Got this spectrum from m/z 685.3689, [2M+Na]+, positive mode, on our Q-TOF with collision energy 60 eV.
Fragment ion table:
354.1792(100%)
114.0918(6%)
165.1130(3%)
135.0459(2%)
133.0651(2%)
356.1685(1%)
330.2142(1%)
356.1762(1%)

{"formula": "C18H25N3O3", "smiles": "O(C)C1CC(C(=O)N(CCOC)Cc2ccc(C#N)cc2)N(C)C1"}
